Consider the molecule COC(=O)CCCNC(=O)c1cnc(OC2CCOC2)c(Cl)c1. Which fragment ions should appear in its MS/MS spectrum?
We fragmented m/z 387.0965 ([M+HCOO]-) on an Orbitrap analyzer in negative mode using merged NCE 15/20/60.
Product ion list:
Weak [≤ 5 %]: 203.0453
Medium [5–30 %]: 41.9981 [CNO-], 82.0292, 84.0453 [C4H6NO-]
Strong [> 30 %]: 44.9979 [CHO2-], 127.9902, 309.0653 [C14H14ClN2O4-], 341.0919 [C15H18ClN2O5-]
